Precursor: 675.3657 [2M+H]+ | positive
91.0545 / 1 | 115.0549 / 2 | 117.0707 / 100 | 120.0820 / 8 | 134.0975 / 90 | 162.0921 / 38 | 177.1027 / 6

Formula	C20H23N3O2
Fragments	177.1027 C10H13N2O+; 162.0921 C10H12NO+; 134.0975 C9H12N+; 120.0820 C8H10N+; 117.0707 C9H9+
Groups	amide; urea; benzene ring
Smiles	CC(=O)Nc1cccc(C(C)NC(=O)NC2Cc3ccccc3C2)c1
Instrument	Bruker timsTOF Pro 2
Collision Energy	60 eV
Ccs	254.1
